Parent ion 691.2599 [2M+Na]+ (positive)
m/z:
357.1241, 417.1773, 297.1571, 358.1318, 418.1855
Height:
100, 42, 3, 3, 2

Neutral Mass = 334.1351
Formula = C17H22N2O3S
Precursor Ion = C34H44N4NaO6S2+
Groups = amide, alcohol, pyrrolidine, furan, thiazole
Smiles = CCCC1(CO)CCN(C(=O)c2coc(-c3csc(C)n3)c2)C1
Name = {1-[5-(2-methyl-1,3-thiazol-4-yl)furan-3-carbonyl]-3-propylpyrrolidin-3-yl}methanol
Instrument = Bruker timsTOF Pro 2
Collision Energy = 40 eV
Ccs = 263.1
